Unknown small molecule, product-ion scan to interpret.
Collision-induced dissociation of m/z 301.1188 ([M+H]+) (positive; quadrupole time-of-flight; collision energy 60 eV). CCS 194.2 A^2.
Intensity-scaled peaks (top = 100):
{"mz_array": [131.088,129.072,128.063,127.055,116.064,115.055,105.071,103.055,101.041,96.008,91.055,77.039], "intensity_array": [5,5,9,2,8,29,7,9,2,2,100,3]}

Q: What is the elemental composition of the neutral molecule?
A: C16H16N2O4
Q: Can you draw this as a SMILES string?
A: COC(=O)c1cc(C(=O)NC2CCC2c2ccccc2)on1
Q: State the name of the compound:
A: rac-methyl 5-{[(1R,2R)-2-phenylcyclobutyl]carbamoyl}-1,2-oxazole-3-carboxylate
